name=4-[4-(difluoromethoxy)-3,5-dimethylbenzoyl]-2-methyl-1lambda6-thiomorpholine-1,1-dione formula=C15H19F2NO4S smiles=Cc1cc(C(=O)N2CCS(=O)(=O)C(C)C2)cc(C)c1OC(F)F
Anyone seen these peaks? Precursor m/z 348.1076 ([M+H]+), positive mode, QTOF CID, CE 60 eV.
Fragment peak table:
[149.060,100]
[77.039,44] C6H5+
[121.065,30] C8H9O+
[123.061,27] C8H8F+
[103.055,24] C8H7+
[91.055,21] C7H7+
[93.070,13] C7H9+
[199.056,9] C10H9F2O2+
[97.045,5]
[102.046,3] C8H6+
[151.062,2]
Ion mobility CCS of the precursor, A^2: 179.9
